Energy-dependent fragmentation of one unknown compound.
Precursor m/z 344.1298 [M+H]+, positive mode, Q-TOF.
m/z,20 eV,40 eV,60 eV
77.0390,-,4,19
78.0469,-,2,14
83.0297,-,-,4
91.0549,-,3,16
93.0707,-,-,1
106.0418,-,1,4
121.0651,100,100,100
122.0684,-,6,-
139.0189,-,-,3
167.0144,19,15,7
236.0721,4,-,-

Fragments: 167.0144 C8H4FO3+; 121.0651 C8H9O+; 78.0469 C6H6+; 77.0390 C6H5+
Formula: C19H18FNO4
Smiles: COc1ccc(CN(C(=O)c2ccc(C(=O)O)cc2F)C2CC2)cc1
Name: 4-{cyclopropyl[(4-methoxyphenyl)methyl]carbamoyl}-3-fluorobenzoic acid
